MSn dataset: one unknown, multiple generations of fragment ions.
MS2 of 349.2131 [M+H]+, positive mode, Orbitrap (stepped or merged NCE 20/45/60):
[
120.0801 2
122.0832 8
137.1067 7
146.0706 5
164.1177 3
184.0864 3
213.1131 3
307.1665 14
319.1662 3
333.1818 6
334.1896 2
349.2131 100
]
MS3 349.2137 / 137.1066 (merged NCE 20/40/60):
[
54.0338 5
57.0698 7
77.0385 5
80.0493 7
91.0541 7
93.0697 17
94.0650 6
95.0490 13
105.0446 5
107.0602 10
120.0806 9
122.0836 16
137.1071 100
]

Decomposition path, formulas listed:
C20H25N6+, minus C12H12N4 gives C8H13N2+
Question: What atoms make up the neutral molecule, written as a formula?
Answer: C20H24N6
Question: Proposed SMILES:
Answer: CC(C)(C)c1ccc(N2CC3CN(c4ccc(C#N)nc4)CC3C2)nn1
